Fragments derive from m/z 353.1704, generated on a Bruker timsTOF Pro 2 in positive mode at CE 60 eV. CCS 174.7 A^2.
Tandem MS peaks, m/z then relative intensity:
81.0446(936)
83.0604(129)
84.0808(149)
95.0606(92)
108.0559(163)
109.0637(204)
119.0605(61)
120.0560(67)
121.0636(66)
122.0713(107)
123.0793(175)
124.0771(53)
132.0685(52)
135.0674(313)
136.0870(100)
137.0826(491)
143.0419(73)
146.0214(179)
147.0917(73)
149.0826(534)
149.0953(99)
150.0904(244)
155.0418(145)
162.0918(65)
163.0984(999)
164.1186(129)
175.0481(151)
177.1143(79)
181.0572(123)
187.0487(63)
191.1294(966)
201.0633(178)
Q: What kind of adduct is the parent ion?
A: [M+H]+
Q: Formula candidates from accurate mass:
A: C16H19F3N6 (+2.3 ppm), C8H23F3N8O2S (+4.1 ppm), C12H25ClF4N4O (-6.2 ppm), C21H24N2OS (+6.2 ppm), C16H33O2PS2 (-8.1 ppm); 58 CHNOPSFCl formulas within 10 ppm
Q: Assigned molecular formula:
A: C16H19F3N6
Q: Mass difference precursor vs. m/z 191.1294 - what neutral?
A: C6H5F3N2
Q: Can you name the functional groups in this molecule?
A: pyridine; pyrrolidine; pyrimidine; trifluoromethyl
Q: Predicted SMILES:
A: CNc1cc(N2CCCC2CNc2cccc(C(F)(F)F)n2)ncn1
Q: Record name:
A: N-methyl-6-[2-({[6-(trifluoromethyl)pyridin-2-yl]amino}methyl)pyrrolidin-1-yl]pyrimidin-4-amine
